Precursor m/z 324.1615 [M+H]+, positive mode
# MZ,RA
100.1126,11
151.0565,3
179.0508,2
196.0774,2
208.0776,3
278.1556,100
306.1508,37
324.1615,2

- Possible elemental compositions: C18H18FN5 (-1.2 ppm), C17H22FNO4 (+2.9 ppm), C17H25NO3S (-4.0 ppm), C10H25N7OS2 (-6.1 ppm), C14H26FNO4S (-7.5 ppm); 30 CHNOPSFCl formulas within 10 ppm
- Give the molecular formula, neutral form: C17H22FNO4
- Parent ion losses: H2O (water) to 306.1508, CH2O2 (formic acid (or H2O + CO)) to 278.1556
- Structural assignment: CCC(CC)(CNC(=O)C1COc2cc(F)ccc2C1)C(=O)O
- Name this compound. 2-ethyl-2-{[(7-fluoro-3,4-dihydro-2H-1-benzopyran-3-yl)formamido]methyl}butanoic acid
- Instrument: Bruker timsTOF Pro 2
- Which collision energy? 20 eV
- CCS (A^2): 167.8
